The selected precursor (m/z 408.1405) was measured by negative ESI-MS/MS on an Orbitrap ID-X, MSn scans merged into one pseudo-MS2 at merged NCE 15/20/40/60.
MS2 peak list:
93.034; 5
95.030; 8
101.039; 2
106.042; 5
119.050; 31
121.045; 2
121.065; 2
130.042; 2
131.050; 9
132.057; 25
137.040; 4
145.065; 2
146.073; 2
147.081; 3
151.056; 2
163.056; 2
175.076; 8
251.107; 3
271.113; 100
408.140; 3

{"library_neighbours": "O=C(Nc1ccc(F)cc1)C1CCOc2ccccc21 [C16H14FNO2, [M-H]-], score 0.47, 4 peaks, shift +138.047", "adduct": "[M-H]-", "formula": "C24H21F2NO3", "precursor_ion": "C24H20F2NO3-", "fragments": "132.057 C9H8O-; 131.050 C9H7O-; 119.050 C8H7O-", "rdbe": "14", "smiles": "O=C1C(CCC(O)c2ccc(F)cc2)C(c2ccc(O)cc2)N1c1ccc(F)cc1", "name": "1-(4-Fluorophenyl)-3-(3-(4-fluorophenyl)-3-hydroxypropyl)-4-(4-hydroxyphenyl)azetidin-2-one"}
